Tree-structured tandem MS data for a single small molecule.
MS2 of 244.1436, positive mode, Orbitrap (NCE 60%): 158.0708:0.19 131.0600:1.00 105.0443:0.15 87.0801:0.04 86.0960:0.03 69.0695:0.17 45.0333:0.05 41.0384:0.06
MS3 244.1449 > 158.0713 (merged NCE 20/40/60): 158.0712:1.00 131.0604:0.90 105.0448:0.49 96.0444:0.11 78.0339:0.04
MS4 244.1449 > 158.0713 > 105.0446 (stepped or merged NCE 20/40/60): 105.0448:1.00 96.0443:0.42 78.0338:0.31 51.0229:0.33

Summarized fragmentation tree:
C14H18N3O+ -(C5H10O)-> C9H8N3+ -(C3H3N)-> C6H5N2+
Precursor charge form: [M+H-H2O]+. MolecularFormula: C14H19N3O2. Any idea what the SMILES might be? CC(O)C(C)(C)NC(=O)Cc1cn2ccccc2n1.
